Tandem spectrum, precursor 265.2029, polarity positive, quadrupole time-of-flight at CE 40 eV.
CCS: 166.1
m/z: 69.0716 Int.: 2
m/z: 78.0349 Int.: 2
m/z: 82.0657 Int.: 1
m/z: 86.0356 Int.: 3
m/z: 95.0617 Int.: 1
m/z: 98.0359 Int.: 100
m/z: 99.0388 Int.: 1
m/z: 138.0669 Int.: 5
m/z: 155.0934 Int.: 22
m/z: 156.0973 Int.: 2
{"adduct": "[M+H]+", "candidate_formulas": "C11H25FN4O2 (-2.0 ppm), C14H24N4O (+2.3 ppm), C12H29N2O2P (-3.9 ppm), C13H29ClN2O (-4.6 ppm), C7H21FN10 (+8.2 ppm); 6 CHNOPSFCl formulas within 10 ppm", "formula": "C14H24N4O", "rdbe": "5", "smiles": "CCC1CCC(N(Cc2nc(=O)[nH][nH]2)C2CC2)CC1"}
